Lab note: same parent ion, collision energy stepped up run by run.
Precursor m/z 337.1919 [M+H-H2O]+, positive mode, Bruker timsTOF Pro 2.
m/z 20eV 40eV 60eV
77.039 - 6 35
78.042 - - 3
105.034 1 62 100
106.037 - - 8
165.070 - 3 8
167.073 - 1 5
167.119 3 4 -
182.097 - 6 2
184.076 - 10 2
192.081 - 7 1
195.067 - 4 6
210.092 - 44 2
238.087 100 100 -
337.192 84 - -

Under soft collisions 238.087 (C15H12NO2+) leads; under hard collisions 105.034 (C7H5O+) leads.
Empirical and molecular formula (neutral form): C21H26N2O3
Connectivity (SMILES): N(CC)(CC(C)(C)O)C(=O)c1ccc(C)c(NC(=O)c2ccccc2)c1
Structure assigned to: 3-benzamido-N-ethyl-N-(2-hydroxy-2-methylpropyl)-4-methylbenzamide
